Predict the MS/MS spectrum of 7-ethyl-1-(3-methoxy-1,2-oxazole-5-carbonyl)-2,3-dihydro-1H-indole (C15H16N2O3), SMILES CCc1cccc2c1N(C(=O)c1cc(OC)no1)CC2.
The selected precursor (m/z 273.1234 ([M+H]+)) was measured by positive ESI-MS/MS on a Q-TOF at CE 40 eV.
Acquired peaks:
91.055 <15> (C7H7+)
117.059 <40> (C8H7N+)
118.066 <94> (C8H8N+)
126.020 <38> (C5H4NO3+)
128.051 <100> (C9H6N+)
130.067 <22> (C9H8N+)
131.073 <14> (C9H9N+)
132.082 <68> (C9H10N+)
146.062 <53> (C9H8NO+)
146.098 <45> (C10H12N+)
147.105 <41> (C10H13N+)
156.082 <33> (C11H10N+)
